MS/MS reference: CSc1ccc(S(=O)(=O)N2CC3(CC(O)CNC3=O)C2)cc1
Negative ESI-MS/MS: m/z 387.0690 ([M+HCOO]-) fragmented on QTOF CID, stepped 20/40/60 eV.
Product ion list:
123.0139; 7 | 201.9999; 40 | 341.0633; 100 | 387.0694; 2
